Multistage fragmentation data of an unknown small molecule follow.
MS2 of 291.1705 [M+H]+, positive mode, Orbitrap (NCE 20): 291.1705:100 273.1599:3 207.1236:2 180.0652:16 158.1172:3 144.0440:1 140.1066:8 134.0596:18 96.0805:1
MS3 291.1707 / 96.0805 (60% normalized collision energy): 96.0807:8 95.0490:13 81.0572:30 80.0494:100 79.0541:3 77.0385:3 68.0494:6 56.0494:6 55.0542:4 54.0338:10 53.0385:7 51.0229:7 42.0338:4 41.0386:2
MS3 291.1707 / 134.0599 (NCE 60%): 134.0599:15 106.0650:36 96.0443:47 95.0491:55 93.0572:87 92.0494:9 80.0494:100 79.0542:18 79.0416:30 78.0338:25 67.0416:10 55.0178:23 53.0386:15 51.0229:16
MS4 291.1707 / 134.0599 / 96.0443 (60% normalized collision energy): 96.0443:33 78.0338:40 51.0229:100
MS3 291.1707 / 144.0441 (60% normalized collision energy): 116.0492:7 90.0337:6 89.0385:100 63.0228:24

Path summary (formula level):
C16H23N2O3+, minus C10H13NO3 gives C6H10N+
C16H23N2O3+, minus C8H15NO2 gives C8H8NO+, minus C3H2 gives C5H6NO+
C16H23N2O3+, minus C7H17NO2 gives C9H6NO+
State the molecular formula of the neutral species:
C16H22N2O3
Please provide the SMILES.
O=C(O)CCC1CCCN(C(=O)CCc2cccnc2)C1
